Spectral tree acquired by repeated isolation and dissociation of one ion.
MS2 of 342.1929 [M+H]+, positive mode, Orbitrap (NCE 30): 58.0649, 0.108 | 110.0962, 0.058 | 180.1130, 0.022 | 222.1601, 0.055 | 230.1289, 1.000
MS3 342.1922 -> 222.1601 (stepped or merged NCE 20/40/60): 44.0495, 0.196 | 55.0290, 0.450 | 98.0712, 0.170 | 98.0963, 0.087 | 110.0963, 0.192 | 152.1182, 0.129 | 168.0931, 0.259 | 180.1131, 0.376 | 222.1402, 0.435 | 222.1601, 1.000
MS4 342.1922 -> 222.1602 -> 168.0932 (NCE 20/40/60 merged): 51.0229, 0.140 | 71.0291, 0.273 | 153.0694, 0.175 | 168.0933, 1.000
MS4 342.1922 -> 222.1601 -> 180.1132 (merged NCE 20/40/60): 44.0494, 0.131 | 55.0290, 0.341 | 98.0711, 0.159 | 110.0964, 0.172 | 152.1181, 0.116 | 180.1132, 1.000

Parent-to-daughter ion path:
C18H24N5O2+ -(C6H4N2O)-> C12H20N3O+ -(C3H6)-> C9H14N3O+
Question: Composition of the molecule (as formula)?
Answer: C18H23N5O2
Question: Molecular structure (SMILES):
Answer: CC(C)c1noc(CN2CCCC(COc3cc(C#N)ccn3)C2)n1
